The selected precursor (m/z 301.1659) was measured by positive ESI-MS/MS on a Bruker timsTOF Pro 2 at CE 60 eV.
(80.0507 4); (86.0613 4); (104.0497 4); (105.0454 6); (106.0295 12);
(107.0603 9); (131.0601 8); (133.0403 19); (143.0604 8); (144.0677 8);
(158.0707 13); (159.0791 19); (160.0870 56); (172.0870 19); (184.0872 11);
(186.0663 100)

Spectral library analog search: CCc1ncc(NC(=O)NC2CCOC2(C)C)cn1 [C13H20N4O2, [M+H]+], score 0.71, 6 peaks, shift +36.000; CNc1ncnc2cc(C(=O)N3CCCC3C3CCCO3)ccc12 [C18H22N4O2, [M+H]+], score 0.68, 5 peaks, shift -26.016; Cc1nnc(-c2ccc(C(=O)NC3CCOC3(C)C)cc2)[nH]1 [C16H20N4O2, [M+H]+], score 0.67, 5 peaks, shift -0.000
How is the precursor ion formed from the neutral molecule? [M+H]+
Formula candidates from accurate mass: C16H20N4O2 (0.0 ppm), C8H24N6O4S (+2.2 ppm), C11H20F4N4O (+4.3 ppm), C14H25N2O3P (-5.5 ppm), C14H19F3N4 (+8.1 ppm); 28 CHNOPSFCl formulas within 10 ppm
Chemical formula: C16H20N4O2
Peak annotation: 186.0663 C10H8N3O+, 184.0872 C11H10N3+, 172.0870 C10H10N3+, 160.0870 C9H10N3+, 158.0707 C9H8N3+
Identify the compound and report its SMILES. O=C(Nc1ccc2[nH]c(C3CCC3)nc2c1)C1CNCCO1
